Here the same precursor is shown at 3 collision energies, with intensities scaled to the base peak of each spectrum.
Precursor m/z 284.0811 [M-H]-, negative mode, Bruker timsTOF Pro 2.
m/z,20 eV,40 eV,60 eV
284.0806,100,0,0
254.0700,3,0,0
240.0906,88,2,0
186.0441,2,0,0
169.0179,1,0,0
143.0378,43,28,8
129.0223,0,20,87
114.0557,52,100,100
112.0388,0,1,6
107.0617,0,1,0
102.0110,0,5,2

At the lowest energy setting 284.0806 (C12H15ClN3O3-) is the base peak; at the highest, 114.0557 (C5H8NO2-) is.
Formula: C12H16ClN3O3
Smiles: Cc1nn(CC(=O)N2CCC(C(=O)O)C2)c(C)c1Cl
